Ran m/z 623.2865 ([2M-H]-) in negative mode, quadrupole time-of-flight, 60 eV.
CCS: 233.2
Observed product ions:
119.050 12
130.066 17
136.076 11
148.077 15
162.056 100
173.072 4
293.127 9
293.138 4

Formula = C18H20N2O3
Precursor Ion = C36H39N4O6-
Fragments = 162.056 C9H8NO2-; 148.077 C9H10NO-; 130.066 C9H8N-
Smiles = O=C(NCCc1cccc(O)c1)NC1c2ccccc2CC1O
